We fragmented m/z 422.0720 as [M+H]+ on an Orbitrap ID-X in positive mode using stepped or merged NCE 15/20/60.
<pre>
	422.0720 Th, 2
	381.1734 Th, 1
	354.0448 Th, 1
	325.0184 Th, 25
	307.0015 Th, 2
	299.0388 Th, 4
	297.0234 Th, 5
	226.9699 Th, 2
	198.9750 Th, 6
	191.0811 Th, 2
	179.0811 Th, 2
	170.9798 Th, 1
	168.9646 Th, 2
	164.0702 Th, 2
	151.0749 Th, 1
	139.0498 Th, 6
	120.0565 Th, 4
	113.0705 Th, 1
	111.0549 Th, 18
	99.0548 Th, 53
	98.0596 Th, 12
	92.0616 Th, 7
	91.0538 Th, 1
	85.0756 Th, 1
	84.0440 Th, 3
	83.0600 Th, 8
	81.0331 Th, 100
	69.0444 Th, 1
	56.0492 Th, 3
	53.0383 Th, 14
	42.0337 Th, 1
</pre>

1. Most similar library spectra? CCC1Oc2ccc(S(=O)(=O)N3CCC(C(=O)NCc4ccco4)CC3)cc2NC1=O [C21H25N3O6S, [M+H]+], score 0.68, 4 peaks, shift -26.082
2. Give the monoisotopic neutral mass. 421.0637
3. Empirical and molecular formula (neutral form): C18H20BrN3O4
4. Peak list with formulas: 325.0184 C13H14BrN2O3+, 99.0548 C4H7N2O+, 81.0331 C5H5O+
5. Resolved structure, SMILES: CC(CC(=O)NCc1ccco1)=NNC(=O)COc1ccc(C)cc1Br
